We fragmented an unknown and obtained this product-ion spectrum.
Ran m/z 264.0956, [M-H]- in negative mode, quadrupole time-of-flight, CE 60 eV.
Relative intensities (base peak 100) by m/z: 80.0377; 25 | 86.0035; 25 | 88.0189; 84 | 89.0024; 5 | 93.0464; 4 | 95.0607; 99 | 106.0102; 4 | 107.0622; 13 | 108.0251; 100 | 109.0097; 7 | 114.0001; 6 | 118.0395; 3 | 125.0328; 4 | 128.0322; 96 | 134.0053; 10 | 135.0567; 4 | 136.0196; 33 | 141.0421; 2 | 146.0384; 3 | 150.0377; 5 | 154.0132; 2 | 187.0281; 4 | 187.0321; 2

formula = C13H13F2N3O
groups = amide; benzene ring; imidazole; aryl fluoride
smiles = CCc1nccn1CC(=O)Nc1cc(F)ccc1F
name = N-(2,5-difluorophenyl)-2-(2-ethyl-1H-imidazol-1-yl)acetamide
